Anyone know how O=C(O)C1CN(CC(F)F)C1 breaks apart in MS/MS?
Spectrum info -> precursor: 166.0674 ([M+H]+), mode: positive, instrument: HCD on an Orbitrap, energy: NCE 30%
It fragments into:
Peak m/z	Relative intensity	label
41.0385	3	C3H5+
55.0177	52	C3H3O+
73.0282	4	C3H5O2+
74.0398	8	C3H5FN+
92.0305	2	C3H4F2N+
94.0461	100	C3H6F2N+
122.0775	9	C5H10F2N+
166.0676	10	C6H10F2NO2+
